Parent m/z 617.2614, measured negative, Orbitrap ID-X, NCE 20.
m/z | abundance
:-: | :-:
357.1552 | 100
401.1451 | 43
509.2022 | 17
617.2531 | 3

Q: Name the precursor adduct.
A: [M-H]-
Q: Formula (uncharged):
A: C33H38N4O8
Q: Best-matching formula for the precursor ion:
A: C33H37N4O8-
Q: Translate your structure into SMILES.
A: O=C(CCC(NC(=O)OCc1ccccc1)C(=O)O)NCCCCC(NC(=O)OCc1ccccc1)C(=O)Nc1ccccc1
